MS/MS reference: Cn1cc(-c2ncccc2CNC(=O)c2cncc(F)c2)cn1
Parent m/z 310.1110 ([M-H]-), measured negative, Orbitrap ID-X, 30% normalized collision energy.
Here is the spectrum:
+++ [30-100%]: 96.0248, 139.0305, 213.0772, 310.1100
++ [5-30%]: 41.9980, 158.0712, 185.0821
+ [0-5%]: 131.0609, 164.0254, 180.0573
